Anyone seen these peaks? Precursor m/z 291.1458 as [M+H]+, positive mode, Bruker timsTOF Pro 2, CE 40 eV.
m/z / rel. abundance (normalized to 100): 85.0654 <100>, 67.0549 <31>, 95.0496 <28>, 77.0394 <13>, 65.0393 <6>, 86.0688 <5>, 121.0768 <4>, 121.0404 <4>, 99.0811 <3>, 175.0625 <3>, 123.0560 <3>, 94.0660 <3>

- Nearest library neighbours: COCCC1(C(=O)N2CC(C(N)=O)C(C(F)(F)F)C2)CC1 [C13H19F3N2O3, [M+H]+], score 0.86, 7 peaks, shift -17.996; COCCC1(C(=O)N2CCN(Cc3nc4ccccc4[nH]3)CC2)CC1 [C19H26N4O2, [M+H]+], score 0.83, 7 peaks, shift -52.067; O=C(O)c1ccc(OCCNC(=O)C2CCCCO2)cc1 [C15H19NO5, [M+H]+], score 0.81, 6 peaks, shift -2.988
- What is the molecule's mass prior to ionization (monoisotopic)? 290.1379
- Formulas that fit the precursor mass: C14H18N4O3 (+2.2 ppm), C12H20F2N4S (+2.9 ppm), C12H23N2O4P (-3.5 ppm), C13H23ClN2O3 (-4.1 ppm), C8H19N8O2P (+5.7 ppm); 18 CHNOPSFCl formulas within 10 ppm
- From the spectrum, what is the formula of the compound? C14H18N4O3
- What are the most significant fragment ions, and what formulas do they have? 175.0625 C8H7N4O+; 123.0560 C6H7N2O+; 121.0768 C7H9N2+; 121.0404 C6H5N2O+; 99.0811 C6H11O+; 85.0654 C5H9O+; 67.0549 C5H7+; 65.0393 C5H5+
- Translate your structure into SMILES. CCOc1cnc(-c2noc(C3(CCOC)CC3)n2)cn1
